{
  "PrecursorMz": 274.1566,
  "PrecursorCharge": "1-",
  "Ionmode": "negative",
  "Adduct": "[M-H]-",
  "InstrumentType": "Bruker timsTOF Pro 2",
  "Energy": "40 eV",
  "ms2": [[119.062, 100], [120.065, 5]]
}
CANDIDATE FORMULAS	C8H21N9S (-0.7 ppm), C15H21N3O2 (+1.8 ppm), C12H22FN3O3 (-2.3 ppm), C14H26ClNO2 (-4.8 ppm), C8H18FN9O (+7.4 ppm); 8 CHNOPSFCl formulas within 10 ppm
FORMULA	C15H21N3O2
PRECURSOR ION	C15H20N3O2-
FRAGMENTS	119.062 C7H7N2-
SMILES	C1COC(C)(C)CC1NC(=O)c1cnc(C2CC2)nc1
